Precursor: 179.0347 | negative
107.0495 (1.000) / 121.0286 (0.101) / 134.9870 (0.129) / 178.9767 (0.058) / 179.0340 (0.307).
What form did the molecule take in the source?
[M-H]-
Which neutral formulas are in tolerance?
C7H10F2OS (-0.4 ppm), C9H8O4 (-1.6 ppm), C4H9ClN4O2 (+3.2 ppm)
Formula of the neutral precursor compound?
C9H8O4
Q: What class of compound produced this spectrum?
Benzenoids > Benzene and substituted derivatives
Anyone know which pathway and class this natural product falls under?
Shikimates and Phenylpropanoids / Phenylpropanoids (C6-C3)
Top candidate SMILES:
O=C(O)C(O)=Cc1ccc(O)cc1
What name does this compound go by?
2-Hydroxy-3-(4-hydroxy-phenyl)-propenoic acid
It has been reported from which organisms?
Haliclona cymaeformis, Ceratodictyon spongiosum
Which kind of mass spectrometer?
Orbitrap ID-X
Collision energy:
NCE 20%
